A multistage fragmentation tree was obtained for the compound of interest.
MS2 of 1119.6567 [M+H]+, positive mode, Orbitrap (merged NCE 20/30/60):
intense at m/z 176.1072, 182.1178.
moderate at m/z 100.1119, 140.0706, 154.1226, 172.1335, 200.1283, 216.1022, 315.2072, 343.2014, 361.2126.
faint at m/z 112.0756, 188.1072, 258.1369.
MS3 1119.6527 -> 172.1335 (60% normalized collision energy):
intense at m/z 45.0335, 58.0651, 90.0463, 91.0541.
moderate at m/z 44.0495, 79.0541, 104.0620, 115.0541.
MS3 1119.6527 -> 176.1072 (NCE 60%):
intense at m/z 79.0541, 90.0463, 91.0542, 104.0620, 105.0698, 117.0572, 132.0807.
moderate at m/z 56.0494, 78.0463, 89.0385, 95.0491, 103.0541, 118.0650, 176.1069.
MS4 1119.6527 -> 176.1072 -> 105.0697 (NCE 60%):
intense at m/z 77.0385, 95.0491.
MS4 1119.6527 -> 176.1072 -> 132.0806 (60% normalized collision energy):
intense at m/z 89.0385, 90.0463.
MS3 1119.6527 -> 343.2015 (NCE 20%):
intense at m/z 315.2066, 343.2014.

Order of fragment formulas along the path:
C60H91N6O14+ -(C49H77N5O13)-> C11H14NO+ -(C2H4O)-> C9H10N+
1. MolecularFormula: C60H90N6O14
2. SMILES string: CC(C)CC1C(=O)OC(Cc2ccc(N3CCOCC3)cc2)C(=O)N(C)C(CC(C)C)C(=O)OC(C)C(=O)N(C)C(CC(C)C)C(=O)OC(Cc2ccc(N3CCOCC3)cc2)C(=O)N(C)C(CC(C)C)C(=O)OC(C)C(=O)N1C
3. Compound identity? Emodepside
